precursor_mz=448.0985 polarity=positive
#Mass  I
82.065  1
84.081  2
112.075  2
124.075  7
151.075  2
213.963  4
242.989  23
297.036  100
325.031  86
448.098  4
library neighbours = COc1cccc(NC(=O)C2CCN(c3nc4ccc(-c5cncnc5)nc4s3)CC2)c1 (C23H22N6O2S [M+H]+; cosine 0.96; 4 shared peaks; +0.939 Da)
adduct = [M+H]+
candidate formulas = C15H25Cl2F5NO2P (-1.8 ppm), C29H10FN5 (-1.8 ppm), C20H21N3O5S2 (-2.3 ppm), C15H24ClF6NOS2 (+4.5 ppm); 148 CHNOPSFCl formulas within 5 ppm
formula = C20H21N3O5S2
fragments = 325.031 C13H13N2O4S2+, 297.036 C12H13N2O3S2+, 242.989 C8H7N2O3S2+, 213.963 C7H4NO3S2+, 124.075 C7H10NO+
name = N-(3-methoxyphenyl)-1-[(2-oxo-2,3-dihydro-1,3-benzothiazol-6-yl)sulfonyl]piperidine-4-carboxamide
smiles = c1cc2[nH]c(=O)sc2cc1S(=O)(=O)N1CCC(C(=O)Nc2cccc(OC)c2)CC1
instrument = Orbitrap ID-X
collision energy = 20% (normalized)
